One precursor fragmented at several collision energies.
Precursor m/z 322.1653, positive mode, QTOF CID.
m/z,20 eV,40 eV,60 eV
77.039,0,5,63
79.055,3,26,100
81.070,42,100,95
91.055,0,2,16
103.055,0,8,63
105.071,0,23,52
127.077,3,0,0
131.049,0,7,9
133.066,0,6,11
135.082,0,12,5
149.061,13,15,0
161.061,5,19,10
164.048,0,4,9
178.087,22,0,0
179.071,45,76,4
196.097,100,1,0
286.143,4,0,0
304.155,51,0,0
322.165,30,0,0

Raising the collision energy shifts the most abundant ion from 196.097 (C10H14NO3+) to 79.055 (C6H7+).
Question: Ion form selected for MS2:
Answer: [M+H]+
Question: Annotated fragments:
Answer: 304.155 C17H22NO4+, 196.097 C10H14NO3+, 179.071 C10H11O3+, 178.087 C10H12NO2+, 161.061 C10H9O2+, 149.061 C9H9O2+, 135.082 C9H11O+, 133.066 C9H9O+
Question: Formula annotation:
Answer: C17H23NO5
Question: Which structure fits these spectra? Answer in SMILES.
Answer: COc1cc(C(=O)O)ccc1CCNC(=O)C1CCC(O)CC1
